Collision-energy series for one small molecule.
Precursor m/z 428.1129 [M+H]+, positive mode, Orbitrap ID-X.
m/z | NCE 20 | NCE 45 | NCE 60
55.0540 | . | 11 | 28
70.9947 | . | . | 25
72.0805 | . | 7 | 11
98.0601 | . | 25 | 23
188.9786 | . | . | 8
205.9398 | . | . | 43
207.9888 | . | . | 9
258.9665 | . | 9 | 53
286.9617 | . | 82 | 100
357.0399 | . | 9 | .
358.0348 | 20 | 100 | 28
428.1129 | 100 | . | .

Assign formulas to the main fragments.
358.0348 C13H16N3O3S3+; 258.9665 C8H7N2O2S3+; 98.0601 C5H8NO+; 72.0805 C4H10N+; 55.0540 C4H7+
Molecular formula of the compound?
C18H25N3O3S3
Library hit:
4-[4-METHYL-5-(PYRROLIDINE-1-CARBONYL)-1,3-THIAZOL-2-YL]-N-(2-METHYLBUTAN-2-YL)THIOPHENE-2-SULFONAMIDE
Which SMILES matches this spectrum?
CCC(C)(C)NS(=O)(=O)c1cc(-c2nc(C)c(C(=O)N3CCCC3)s2)cs1
